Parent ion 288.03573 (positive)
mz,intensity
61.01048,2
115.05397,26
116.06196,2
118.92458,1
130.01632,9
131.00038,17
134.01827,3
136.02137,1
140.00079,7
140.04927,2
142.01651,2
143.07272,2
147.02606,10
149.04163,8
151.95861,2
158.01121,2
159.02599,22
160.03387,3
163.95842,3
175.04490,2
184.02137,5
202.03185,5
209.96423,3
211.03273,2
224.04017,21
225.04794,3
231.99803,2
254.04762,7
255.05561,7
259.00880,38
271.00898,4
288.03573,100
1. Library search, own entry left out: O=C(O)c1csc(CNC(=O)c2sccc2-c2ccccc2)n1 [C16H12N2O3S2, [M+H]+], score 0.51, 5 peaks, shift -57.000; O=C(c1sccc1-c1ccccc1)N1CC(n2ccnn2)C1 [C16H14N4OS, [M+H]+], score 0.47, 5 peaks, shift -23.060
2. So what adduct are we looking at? [M+H-H2O]+
3. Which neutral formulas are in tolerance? C14H12ClN3OS (+0.2 ppm), C11H7N5O6 (-2.0 ppm), C8H16FNO6S2 (-4.2 ppm); 28 CHNOPSFCl formulas within 5 ppm
4. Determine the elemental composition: C14H12ClN3OS
5. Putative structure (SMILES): OC(CNc1ncc(Cl)cn1)c1csc2ccccc12
6. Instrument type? Orbitrap ID-X
7. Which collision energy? stepped or merged NCE 20/45/60
